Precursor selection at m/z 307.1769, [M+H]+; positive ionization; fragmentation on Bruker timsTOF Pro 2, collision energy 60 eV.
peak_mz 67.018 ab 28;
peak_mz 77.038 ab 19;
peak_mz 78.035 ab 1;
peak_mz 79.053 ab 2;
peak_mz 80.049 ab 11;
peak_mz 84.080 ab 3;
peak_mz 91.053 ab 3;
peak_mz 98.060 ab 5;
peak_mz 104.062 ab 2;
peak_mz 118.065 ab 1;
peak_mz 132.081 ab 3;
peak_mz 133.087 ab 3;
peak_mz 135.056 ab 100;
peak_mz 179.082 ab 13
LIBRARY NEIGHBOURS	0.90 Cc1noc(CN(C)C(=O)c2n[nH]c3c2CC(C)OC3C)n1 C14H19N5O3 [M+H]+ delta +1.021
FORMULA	C15H22N4O3
SMILES	CC1Cc2c(C(=O)N3CC(=O)NC(C)(C)C3)n[nH]c2C(C)O1
